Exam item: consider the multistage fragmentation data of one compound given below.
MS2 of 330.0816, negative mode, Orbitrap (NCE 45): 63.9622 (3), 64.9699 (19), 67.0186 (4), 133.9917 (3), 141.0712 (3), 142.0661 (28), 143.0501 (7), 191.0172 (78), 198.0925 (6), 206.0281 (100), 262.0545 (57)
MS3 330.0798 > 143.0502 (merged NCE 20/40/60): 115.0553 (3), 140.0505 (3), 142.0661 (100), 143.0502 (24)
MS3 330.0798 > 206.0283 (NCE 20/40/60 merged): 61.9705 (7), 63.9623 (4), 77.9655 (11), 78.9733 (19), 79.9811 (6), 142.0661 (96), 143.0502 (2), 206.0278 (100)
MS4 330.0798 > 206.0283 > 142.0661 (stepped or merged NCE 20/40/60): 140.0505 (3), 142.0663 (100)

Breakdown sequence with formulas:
C17H16NO4S- -(C7H8O2)-> C10H8NO2S-
- What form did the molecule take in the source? [M-H]-
- Which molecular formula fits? C17H17NO4S
- Output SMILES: CC(O)(CNS(=O)(=O)c1cccc2ccccc12)c1ccco1
